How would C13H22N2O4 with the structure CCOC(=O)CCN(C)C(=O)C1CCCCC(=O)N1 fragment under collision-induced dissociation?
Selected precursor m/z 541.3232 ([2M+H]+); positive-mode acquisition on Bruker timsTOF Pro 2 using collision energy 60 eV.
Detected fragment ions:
<pre>
67.054 : 7
69.070 : 6
84.081 : 5
89.060 : 8
104.073 : 3
112.076 : 96
114.054 : 4
126.092 : 2
132.103 : 100
166.084 : 2
171.112 : 9
171.118 : 3
182.080 : 3
183.114 : 4
271.165 : 11
</pre>
